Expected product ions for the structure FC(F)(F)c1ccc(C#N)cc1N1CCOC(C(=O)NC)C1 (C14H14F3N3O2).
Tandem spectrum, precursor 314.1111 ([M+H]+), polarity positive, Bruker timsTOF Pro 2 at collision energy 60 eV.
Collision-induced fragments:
strong (>30%): 152.0311 159.0357 170.0219 179.0420 191.0421 197.0402
medium (5-30%): 125.0202 132.0250 134.0406 140.0501 141.0455 142.0529 144.0250 164.0312 171.0360 172.0350 173.0516 177.0262 199.0479 205.0580
